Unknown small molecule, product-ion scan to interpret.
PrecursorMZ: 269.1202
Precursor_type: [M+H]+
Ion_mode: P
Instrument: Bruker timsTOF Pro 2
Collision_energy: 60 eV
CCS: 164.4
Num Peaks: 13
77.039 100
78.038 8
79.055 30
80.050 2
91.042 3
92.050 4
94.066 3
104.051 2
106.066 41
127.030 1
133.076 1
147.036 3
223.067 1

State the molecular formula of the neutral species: C15H13FN4. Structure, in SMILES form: n1cc(C)cc(CNc2ncnc3c(F)cccc23)c1.
